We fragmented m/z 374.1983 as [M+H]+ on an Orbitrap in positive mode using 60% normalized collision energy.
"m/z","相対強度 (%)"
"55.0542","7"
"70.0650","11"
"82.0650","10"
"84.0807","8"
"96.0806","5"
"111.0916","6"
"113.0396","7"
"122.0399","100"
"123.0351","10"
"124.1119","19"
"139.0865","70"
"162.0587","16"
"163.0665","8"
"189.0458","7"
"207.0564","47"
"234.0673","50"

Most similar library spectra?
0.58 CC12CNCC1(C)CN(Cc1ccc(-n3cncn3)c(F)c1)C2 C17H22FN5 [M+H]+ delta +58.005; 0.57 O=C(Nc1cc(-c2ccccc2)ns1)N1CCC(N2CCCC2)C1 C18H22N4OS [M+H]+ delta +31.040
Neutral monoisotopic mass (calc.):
373.1914
Possible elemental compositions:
C15H29F2NO7 (-0.5 ppm), C19H24FN5O2 (-1.0 ppm), C14H25ClFN9 (+1.3 ppm), C20H28N3O2P (-2.4 ppm), C14H27N7O3S (+3.8 ppm); 27 CHNOPSFCl formulas within 5 ppm
Give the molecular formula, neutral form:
C19H24FN5O2
Annotate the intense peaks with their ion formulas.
234.0673 C11H9FN3O2+; 139.0865 C7H11N2O+; 122.0399 C7H5FN+
Anything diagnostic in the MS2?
70.0650 = pyrrolinium (proline/pyrrolidine immonium)
Functional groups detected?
amide, tertiary amine, aniline nitrogen, benzene ring, pyrrolidine, aryl fluoride
Propose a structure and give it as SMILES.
NC(=O)C1CC(C(=O)N2CCC(N3CCCC3)C2)=NN1c1ccc(F)cc1
